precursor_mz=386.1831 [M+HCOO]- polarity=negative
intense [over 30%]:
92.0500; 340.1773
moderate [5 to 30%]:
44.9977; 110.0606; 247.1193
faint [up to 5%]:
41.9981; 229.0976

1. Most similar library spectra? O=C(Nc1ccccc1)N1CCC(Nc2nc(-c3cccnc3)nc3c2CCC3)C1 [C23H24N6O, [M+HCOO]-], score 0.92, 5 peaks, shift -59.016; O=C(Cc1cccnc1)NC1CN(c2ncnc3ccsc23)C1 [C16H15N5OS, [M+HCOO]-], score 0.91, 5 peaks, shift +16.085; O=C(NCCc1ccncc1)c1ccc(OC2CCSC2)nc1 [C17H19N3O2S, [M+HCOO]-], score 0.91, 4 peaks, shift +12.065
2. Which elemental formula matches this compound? C18H23N5O2
3. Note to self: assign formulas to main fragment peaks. 340.1773 C18H22N5O2-; 110.0606 C6H8NO-; 92.0500 C6H6N-
4. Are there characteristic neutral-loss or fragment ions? 41.9981 = cyanate
5. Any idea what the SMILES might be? CN(C(=O)C1CCCN(C(=O)Nc2ccccc2)C1)c1cnn(C)c1
6. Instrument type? Orbitrap ID-X
7. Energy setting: NCE 15/20/60 merged
